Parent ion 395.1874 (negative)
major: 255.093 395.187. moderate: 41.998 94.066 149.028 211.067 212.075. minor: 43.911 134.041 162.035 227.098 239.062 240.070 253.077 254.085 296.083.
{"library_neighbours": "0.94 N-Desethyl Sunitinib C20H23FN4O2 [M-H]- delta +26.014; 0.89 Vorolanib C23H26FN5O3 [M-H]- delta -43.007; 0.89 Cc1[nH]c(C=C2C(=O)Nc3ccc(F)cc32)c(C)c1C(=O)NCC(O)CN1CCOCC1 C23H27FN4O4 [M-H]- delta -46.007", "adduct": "[M-H]-", "candidate_formulas": "C16H29F5O5 (+2.9 ppm), C22H30F2O2S (+3.1 ppm), C15H33N4O4PS (-3.4 ppm), C22H25FN4O2 (-3.7 ppm); 38 CHNOPSFCl formulas within 5 ppm", "formula": "C22H25FN4O2", "fragments": "211.067 C13H8FN2-, 94.066 C6H8N-, 41.998 CNO-", "groups": "amide; lactam; tertiary amine; benzene ring; pyrrolidine; aryl fluoride", "smiles": "Cc1[nH]c(C=C2C(=O)Nc3ccc(F)cc32)c(C)c1C(=O)NCCN1CCCC1", "name": "Toceranib", "instrument": "Orbitrap ID-X, MSn scans merged into one pseudo-MS2", "collision_energy": "NCE 20/40/45/60 merged"}
